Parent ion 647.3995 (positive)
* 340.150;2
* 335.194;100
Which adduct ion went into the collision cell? [2M+Na]+
Monoisotopic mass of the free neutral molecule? 312.2049
What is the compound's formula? C16H28N2O4
What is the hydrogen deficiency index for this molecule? 4
Which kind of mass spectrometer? Bruker timsTOF Pro 2
Energy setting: 20 eV
CCS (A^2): 241.5
